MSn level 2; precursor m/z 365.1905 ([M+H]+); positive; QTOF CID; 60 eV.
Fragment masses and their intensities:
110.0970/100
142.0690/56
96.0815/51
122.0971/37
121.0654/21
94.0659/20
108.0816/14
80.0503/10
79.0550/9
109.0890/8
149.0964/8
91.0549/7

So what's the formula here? C19H28N2O3S. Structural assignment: COc1cccc(C(C)(C)C(=O)N=S2(=O)CCCC3(CCCN3)C2)c1.
